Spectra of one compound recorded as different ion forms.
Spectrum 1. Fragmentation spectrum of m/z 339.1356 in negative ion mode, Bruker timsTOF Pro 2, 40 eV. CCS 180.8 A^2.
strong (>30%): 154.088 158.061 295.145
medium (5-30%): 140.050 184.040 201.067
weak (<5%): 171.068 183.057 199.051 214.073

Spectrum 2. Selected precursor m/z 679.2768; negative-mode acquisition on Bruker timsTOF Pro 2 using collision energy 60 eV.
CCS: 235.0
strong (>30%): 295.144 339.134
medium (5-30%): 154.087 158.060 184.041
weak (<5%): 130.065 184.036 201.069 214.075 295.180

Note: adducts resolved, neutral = 340.1429 from 339.1356 as [M-H]-; 340.1420 from 679.2768 as [2M-H]-.
Empirical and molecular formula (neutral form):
C19H20N2O4
Give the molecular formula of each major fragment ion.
from the [2M-H]- precursor, 339.134 C19H19N2O4-; 295.144 C18H19N2O2-; 184.041 C11H6NO2-; 158.060 C10H8NO-; 154.087 C8H12NO2-
Compound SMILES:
Cc1c(C(=O)N2CC3CCCC3(C(=O)O)C2)c(O)nc2ccccc12
